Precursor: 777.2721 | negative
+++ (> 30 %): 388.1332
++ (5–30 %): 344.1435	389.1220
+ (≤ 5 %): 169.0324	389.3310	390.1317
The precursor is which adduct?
[2M-H]-
Deduce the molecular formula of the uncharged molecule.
C19H23N3O4S
Which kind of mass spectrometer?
Bruker timsTOF Pro 2
Which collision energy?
40 eV
Collision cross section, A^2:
270.7
